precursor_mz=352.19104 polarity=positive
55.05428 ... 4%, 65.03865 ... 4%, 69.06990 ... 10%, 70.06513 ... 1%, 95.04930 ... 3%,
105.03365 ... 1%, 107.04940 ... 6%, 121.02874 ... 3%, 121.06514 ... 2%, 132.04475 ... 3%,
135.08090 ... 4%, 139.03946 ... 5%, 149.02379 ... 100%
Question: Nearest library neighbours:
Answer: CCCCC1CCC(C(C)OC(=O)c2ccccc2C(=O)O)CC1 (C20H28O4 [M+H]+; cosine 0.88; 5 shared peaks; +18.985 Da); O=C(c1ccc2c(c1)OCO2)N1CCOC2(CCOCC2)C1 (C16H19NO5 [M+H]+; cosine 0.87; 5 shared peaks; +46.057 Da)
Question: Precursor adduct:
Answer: [M+H]+
Question: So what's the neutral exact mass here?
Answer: 351.1834
Question: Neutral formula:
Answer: C22H25NO3
Question: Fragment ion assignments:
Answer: 149.02379 C8H5O3+; 132.04475 C8H6NO+; 107.04940 C7H7O+; 69.06990 C5H9+; 55.05428 C4H7+
Question: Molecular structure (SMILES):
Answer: CC1(C)CCC(C)(C)c2cc(NC(=O)c3ccc(C(=O)O)cc3)ccc21
Question: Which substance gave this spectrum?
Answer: Tamibarotene
Question: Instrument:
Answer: Orbitrap ID-X
Question: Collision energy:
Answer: 60% (normalized)
